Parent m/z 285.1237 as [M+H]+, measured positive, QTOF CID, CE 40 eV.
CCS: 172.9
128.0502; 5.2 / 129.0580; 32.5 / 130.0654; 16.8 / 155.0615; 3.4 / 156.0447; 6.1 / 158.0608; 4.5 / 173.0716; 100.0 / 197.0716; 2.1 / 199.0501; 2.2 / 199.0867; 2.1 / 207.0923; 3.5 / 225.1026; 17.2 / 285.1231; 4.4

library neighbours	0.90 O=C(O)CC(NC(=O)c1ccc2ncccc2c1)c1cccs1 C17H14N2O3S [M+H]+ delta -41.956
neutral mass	284.1161
formula	C16H16N2O3
fragments	225.1026 C14H13N2O+, 173.0716 C10H9N2O+, 156.0447 C10H6NO+, 130.0654 C9H8N+, 129.0580 C9H7N+
rdbe	10
smiles	n1cccc2cc(C(=O)NC(CC(=O)O)C3CC3)ccc12
